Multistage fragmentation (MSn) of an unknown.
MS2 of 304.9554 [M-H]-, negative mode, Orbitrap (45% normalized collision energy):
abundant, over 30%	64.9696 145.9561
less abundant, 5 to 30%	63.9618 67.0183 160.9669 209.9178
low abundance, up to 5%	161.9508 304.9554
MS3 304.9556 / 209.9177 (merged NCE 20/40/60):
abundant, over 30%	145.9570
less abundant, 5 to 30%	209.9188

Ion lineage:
C10H7Cl2N2O3S-, minus C5H5NO gives C5H2Cl2NO2S-
Formula	C10H8Cl2N2O3S
Smiles	O=S(=O)(NCc1ccco1)c1cnc(Cl)c(Cl)c1
Name	5,6-dichloro-N-(furan-2-ylmethyl)pyridine-3-sulfonamide
